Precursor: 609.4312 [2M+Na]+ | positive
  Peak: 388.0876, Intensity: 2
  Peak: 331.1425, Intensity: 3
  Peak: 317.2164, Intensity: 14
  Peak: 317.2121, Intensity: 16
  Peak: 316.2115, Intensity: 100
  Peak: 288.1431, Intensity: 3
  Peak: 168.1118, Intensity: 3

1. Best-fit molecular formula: C15H27N5O
2. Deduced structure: CCc1cc(NC(=O)N2CC(C)(C)NC(C)(C)C2)n(C)n1
3. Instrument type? Bruker timsTOF Pro 2
4. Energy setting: 20 eV
5. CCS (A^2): 251.7
